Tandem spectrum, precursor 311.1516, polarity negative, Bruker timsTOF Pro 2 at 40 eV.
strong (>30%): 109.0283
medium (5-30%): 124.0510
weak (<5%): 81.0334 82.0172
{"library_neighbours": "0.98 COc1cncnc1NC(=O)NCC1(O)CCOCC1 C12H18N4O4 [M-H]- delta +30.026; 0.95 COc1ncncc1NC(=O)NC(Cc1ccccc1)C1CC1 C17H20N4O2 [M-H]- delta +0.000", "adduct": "[M-H]-", "formula": "C17H20N4O2", "fragments": "124.0510 C5H6N3O-, 81.0334 C5H5O-", "smiles": "COc1ncncc1NC(=O)NCC1(c2ccccc2C)CC1"}
